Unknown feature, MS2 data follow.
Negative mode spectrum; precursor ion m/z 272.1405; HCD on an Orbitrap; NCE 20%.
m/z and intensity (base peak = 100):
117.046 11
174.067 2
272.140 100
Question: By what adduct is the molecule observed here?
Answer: [M-H]-
Question: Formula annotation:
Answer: C15H19N3O2
Question: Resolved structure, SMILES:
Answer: O=C(NCC(O)C1CCCC1)c1cc2cccnc2[nH]1
